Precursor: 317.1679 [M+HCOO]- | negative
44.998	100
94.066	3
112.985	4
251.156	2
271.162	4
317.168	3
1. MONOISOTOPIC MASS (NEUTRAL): 272.1700
2. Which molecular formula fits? C14H22F2N2O
3. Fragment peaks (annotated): 271.162 C14H21F2N2O-
4. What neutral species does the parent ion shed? CH2O2 (formic acid from the adduct) to 271.162
5. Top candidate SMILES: C1CC2NCCC2(C(=O)NCC2(C)CC(F)(F)C2)C1
6. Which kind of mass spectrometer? Orbitrap ID-X
7. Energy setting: NCE 15/20/60 merged
